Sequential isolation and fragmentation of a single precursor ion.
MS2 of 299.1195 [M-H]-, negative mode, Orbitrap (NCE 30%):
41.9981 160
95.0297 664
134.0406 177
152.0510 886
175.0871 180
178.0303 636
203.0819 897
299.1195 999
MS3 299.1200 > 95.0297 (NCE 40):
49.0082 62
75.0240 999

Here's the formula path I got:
C17H16FN2O2- -(C11H12N2O2)-> C6H4F-
Which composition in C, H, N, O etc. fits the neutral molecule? C17H17FN2O2. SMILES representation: CC(NC(=O)CNC(=O)c1cccc(F)c1)c1ccccc1.
